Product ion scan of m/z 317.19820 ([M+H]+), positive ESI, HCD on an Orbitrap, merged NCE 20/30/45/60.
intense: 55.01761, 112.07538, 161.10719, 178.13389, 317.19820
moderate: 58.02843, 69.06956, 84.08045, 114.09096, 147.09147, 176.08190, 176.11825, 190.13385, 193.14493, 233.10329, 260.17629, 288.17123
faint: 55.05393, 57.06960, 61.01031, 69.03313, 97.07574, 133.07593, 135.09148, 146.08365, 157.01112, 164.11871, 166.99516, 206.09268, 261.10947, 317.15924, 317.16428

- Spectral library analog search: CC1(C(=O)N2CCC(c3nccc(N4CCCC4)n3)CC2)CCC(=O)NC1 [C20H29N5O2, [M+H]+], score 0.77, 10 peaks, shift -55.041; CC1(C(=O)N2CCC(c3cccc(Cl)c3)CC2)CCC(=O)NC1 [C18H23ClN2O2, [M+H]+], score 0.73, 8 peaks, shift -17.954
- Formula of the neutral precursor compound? C17H24N4O2
- Deduce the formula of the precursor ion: C17H25N4O2+
- Annotate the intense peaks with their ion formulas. 190.13385 C11H16N3+; 178.13389 C10H16N3+; 176.11825 C10H14N3+; 161.10719 C10H13N2+; 112.07538 C6H10NO+; 84.08045 C5H10N+; 69.06956 C5H9+; 55.01761 C3H3O+
- Key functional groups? amide; lactam; piperidine; pyrimidine
- Molecular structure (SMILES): Cc1ccnc(C2CCN(C(=O)C3(C)CCC(=O)NC3)CC2)n1
